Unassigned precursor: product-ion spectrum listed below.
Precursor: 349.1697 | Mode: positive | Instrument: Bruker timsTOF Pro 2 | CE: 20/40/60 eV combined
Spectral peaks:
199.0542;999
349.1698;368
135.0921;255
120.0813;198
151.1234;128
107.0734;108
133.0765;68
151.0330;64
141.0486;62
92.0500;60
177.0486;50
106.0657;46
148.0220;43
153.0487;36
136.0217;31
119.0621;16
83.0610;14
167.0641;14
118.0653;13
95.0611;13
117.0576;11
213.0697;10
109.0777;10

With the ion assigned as [M+H]+, the free molecule has mass 349.1697 - 1.0073 = 348.1624.
Only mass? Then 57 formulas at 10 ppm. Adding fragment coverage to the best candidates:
C17H24N4O2S +1.2 ppm, 99%
C14H25FN4O3S -2.1 ppm, 96%
C12H19F3N8O -2.8 ppm, 87%
C15H26FN2O4P +2.9 ppm, 89%
C15H29N2O3PS -3.5 ppm, 96%
Fragment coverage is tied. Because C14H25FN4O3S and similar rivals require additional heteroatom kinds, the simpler C17H24N4O2S is chosen (+1.2 ppm; RDBE 8).
Fragments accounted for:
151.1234 C9H15N2+, loss of C8H10N2O2S
135.0921 C8H11N2+, loss of C9H14N2O2S
133.0765 C8H9N2+, loss of C9H16N2O2S
120.0813 C8H10N+, loss of C9H15N3O2S
107.0734 C7H9N+, loss of C10H16N3O2S
Candidate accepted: C1CCCC1c1nn(C)cc1S(=O)(=O)NCCc1ncccc1C, C17H24N4O2S.
